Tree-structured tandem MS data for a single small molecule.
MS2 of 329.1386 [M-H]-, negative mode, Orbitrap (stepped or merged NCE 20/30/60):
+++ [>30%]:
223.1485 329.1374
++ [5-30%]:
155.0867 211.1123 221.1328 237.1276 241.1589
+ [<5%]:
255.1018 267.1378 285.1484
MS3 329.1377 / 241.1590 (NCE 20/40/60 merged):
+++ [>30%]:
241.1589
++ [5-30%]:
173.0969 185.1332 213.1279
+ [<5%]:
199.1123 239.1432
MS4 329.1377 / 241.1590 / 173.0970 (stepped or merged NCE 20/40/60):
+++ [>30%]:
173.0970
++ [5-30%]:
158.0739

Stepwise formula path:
C19H21O5-, minus C2O4 gives C17H21O-, minus C5H8 gives C12H13O-
formula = C19H22O5
class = Prenol lipids / Diterpenoids
smiles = C=C1CC23CC1CCC2C12C=CC(O)C(C)(C(=O)O1)C2C3C(=O)O
name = Gibberellin A7
reported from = Fusarium fujikuroi, Pseudotsuga menziesii
